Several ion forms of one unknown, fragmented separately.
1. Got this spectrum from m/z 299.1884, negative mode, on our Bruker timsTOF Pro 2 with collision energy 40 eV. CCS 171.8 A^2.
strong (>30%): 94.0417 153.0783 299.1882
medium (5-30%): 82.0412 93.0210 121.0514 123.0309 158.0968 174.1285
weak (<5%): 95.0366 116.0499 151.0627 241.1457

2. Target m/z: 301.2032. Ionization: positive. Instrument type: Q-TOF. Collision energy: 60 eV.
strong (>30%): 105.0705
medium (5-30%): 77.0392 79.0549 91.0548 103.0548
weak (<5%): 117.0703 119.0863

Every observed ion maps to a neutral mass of 300.1957 from 299.1884 as [M-H]-, 300.1959 from 301.2032 as [M+H]+.
Q: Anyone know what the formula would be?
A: C17H24N4O
Q: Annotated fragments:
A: from the [M-H]- precursor, 174.1285 C12H16N-; 153.0783 C6H9N4O-; 121.0514 C5H5N4-; 94.0417 C4H4N3-; 93.0210 C3HN4-
Q: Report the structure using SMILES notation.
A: CC(C)Cc1ccccc1CN1CCOCC1c1nc[nH]n1
